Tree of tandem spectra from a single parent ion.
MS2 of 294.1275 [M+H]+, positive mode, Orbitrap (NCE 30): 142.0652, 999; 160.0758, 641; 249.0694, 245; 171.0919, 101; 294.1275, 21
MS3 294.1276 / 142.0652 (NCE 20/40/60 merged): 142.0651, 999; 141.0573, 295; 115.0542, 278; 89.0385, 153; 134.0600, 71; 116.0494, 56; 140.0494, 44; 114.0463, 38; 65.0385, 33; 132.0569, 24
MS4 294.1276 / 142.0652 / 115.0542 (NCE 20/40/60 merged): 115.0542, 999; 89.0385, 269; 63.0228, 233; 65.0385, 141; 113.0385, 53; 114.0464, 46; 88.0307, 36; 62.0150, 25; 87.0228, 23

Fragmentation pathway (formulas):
C14H20N3O2S+, minus C4H12N2O2S gives C10H8N+, minus CHN gives C9H7+
Formula: C14H19N3O2S
Smiles: CN(C)S(=O)(=O)CCNCc1cccc2cccnc12
